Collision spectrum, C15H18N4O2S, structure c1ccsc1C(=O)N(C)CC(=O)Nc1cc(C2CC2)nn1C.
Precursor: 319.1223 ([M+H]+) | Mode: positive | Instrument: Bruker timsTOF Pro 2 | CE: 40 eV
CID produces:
strong (>30%): 138.103 110.990
medium (5-30%): 154.033 110.071
weak (<5%): 248.086 182.027 97.064
Ion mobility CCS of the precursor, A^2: 176.7
